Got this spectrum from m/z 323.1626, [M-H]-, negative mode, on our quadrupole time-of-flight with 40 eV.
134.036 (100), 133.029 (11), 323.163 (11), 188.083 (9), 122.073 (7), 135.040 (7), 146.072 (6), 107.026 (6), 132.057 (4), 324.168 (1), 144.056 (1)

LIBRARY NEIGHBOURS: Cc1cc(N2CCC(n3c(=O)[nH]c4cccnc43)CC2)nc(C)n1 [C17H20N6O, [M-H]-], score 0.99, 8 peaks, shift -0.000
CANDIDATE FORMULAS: C17H20N6O (+0.1 ppm), C9H21F5N6O (+0.5 ppm), C22H22F2 (+2.8 ppm); 33 CHNOPSFCl formulas within 10 ppm
FORMULA: C17H20N6O
GROUPS: pyridine; piperidine; imidazole; pyrimidine
SMILES: CCc1cc(N2CCC(n3c(=O)[nH]c4cccnc43)CC2)ncn1
NAME: 3-[1-(6-ethylpyrimidin-4-yl)piperidin-4-yl]-1H,2H,3H-imidazo[4,5-b]pyridin-2-one
